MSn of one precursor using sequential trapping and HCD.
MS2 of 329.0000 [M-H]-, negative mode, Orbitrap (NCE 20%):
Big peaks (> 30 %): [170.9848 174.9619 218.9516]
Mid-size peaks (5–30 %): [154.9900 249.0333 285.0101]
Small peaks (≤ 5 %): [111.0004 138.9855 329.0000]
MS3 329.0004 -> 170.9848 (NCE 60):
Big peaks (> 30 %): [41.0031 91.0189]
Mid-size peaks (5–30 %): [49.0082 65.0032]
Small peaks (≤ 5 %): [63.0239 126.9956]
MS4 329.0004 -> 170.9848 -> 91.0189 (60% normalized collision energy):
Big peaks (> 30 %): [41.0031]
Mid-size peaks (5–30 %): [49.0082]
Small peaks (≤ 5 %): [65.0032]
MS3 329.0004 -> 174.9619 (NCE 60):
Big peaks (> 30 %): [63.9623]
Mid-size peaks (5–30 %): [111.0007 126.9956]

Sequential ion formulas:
C12H10ClN2O5S- -(C6H6N2O3)-> C6H4ClO2S-
1. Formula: C12H11ClN2O5S
2. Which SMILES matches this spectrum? CCc1oncc1NS(=O)(=O)c1ccc(C(=O)O)c(Cl)c1
